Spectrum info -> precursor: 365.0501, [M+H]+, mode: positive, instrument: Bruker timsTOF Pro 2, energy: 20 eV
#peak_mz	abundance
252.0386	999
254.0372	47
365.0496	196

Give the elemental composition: C16H17BrN2O3
Structural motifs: carboxylic acid, tertiary amine, benzene ring, pyrrolidine, aryl bromide
Structural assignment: CC1CC(c2ccc(Br)cc2)CN1Cc1nc(C(=O)O)co1
